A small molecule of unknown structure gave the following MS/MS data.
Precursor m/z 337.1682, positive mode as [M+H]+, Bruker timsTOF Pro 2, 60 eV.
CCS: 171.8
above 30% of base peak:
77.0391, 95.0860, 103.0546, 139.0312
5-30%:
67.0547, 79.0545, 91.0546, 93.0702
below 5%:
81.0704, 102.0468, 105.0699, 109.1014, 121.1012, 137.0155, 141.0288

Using [M+H]+, the arithmetic 337.1682 - 1.0073 gives 336.1609 Da for M.
Elemental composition C18H25ClN2O2 (+1.4 ppm, RDBE 7), picked from 42 formulas within 10 ppm.
Going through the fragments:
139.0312 C8H8Cl+, loss of C10H18N2O2
103.0546 C8H7+, loss of C10H19ClN2O2
95.0860 C7H11+, loss of C11H15ClN2O2
93.0702 C7H9+, loss of C11H17ClN2O2
77.0391 C6H5+, loss of C12H21ClN2O2; phenyl
Which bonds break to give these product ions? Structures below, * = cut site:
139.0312 *CCc1cccc(Cl)c1
103.0546 *CCc1cccc(*)c1
93.0702 *Cc1cccc(*)c1
77.0391 *c1cccc(*)c1
These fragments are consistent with 1-[2-(3-chlorophenyl)ethyl]-3-{8-oxaspiro[4.5]decan-1-yl}urea, C18H25ClN2O2 (O=C(NCCc1cccc(Cl)c1)NC1CCCC12CCOCC2).
Stereochemistry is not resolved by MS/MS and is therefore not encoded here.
